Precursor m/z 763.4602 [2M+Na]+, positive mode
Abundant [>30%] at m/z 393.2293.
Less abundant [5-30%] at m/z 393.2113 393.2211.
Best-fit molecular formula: C21H30N4O2
The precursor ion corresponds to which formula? C42H60N8NaO4+
Instrument: Bruker timsTOF Pro 2
Collision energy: 20 eV
Collision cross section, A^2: 285.9
